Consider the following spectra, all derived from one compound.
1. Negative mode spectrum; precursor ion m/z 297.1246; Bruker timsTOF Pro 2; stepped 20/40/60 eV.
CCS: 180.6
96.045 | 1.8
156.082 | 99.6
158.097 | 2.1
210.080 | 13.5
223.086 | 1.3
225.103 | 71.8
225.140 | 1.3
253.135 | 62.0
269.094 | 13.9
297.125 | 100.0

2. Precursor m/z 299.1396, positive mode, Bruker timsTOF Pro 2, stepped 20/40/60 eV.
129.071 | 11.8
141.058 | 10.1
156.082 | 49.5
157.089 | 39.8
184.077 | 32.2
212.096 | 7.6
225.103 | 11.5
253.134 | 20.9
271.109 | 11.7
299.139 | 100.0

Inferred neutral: 298.1319 from 297.1246 as [M-H]-; 298.1323 from 299.1396 as [M+H]+
1. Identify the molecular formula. C17H18N2O3
2. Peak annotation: from the [M+H]+ precursor, 271.109 C15H15N2O3+; 253.134 C16H17N2O+; 184.077 C12H10NO+; 157.089 C11H11N+; 156.082 C11H10N+
3. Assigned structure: c1c(C)ccc2nc(C)c(C(=O)NC3(C(=O)O)CCC3)cc12
